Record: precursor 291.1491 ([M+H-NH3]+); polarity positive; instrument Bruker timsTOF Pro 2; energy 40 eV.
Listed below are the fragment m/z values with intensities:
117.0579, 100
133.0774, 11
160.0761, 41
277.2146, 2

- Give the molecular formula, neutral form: C19H21N3O
- Candidate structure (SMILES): Cc1nc(C2CC2)ccc1C(=O)NC1Cc2ccccc2C1N
